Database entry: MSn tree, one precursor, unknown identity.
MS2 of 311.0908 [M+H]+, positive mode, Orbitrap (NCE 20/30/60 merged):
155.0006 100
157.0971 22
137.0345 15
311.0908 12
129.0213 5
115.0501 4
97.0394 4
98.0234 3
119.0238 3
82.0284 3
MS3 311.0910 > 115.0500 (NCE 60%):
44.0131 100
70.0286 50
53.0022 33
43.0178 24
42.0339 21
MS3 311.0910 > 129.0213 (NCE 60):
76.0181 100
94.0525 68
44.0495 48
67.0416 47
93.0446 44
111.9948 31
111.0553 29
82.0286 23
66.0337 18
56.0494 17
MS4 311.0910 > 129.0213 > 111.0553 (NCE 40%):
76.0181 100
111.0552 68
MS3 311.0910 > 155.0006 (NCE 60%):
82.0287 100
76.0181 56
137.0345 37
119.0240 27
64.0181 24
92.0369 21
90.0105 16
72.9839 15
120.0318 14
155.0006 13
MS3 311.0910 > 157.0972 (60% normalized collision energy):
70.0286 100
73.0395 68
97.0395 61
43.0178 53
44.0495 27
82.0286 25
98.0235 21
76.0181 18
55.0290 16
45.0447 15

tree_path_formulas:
C13H16ClN4O3+ -(C9H9ClN2O)-> C4H7N2O2+
C13H16ClN4O3+ -(C8H10N2O3)-> C5H6ClN2+
C13H16ClN4O3+ -(C7H12N2O2)-> C6H4ClN2O+
C13H16ClN4O3+ -(C6H3ClN2O)-> C7H13N2O2+
Which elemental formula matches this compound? C13H15ClN4O3. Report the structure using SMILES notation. CC(C)N1C(=O)CC(NC(=O)Nc2cncc(Cl)c2)C1=O.
